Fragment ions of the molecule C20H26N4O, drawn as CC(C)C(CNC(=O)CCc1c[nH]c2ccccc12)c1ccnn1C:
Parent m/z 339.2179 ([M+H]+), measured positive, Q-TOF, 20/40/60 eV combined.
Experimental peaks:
Peak m/z | I(rel) [%] | ion
---: | ---: | ---:
95.061 | 23 | C5H7N2+
103.055 | 4 | 
123.092 | 3 | C7H11N2+
130.066 | 100 | C9H8N+
139.123 | 9 | C8H15N2+
151.123 | 8 | C9H15N2+
168.150 | 38 | C9H18N3+
339.219 | 61 | C20H27N4O+
